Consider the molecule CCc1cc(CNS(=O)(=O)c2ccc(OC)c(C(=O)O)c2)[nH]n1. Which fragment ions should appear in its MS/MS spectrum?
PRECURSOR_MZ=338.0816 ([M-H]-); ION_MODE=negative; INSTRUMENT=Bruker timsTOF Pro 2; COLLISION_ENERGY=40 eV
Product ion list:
MZ,Abundance %,Ion
107.0383,37,
170.9997,64,C6H5NO3S-
186.0232,100,C7H8NO3S-
Collision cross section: 167.2
